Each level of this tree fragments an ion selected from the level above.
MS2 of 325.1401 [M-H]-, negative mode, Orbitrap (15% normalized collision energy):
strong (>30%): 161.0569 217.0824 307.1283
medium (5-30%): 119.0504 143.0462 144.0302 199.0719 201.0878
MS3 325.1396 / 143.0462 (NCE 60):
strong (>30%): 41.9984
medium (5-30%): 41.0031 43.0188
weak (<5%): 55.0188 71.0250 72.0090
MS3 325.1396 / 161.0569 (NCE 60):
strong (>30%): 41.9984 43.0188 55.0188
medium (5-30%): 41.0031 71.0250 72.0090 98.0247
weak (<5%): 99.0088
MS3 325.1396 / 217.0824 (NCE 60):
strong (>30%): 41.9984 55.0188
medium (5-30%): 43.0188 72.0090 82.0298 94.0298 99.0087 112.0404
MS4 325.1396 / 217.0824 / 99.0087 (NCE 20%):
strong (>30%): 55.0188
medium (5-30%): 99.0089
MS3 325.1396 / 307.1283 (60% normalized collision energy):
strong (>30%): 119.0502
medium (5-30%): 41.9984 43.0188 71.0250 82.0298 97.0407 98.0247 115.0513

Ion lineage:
C15H21N2O6-, minus C10H14O3 gives C5H7N2O3-
C15H21N2O6-, minus C10H12O2 gives C5H9N2O4-
C15H21N2O6-, minus C7H8O gives C8H13N2O5-, minus C4H10N2O2 gives C4H3O3-
C15H21N2O6-, minus H2O gives C15H19N2O5-
Q: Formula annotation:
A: C15H22N2O6
Q: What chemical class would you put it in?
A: Amino acids, peptides, and analogues
Q: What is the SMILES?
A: CC(NC(=O)C(N)CC(O)C(=O)O)C(O)C12CC1CC=CC2=O
